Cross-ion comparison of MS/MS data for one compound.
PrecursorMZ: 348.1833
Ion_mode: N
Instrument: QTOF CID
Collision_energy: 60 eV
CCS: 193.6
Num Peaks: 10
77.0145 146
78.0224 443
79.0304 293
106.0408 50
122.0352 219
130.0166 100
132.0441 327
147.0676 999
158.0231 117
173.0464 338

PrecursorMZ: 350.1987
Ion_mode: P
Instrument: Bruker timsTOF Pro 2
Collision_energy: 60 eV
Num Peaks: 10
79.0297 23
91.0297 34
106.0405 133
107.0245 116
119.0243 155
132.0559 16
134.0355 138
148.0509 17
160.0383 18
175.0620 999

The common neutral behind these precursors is 349.1906 from 348.1833 as [M-H]-, 349.1914 from 350.1987 as [M+H]+.
FORMULA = C20H23N5O
FRAGMENTS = from the [M+H]+ precursor, 175.0620 C8H7N4O+
SMILES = Cc1nc2ccc(NC(=O)N3C(C)CC(c4ccccc4)C3C)cn2n1
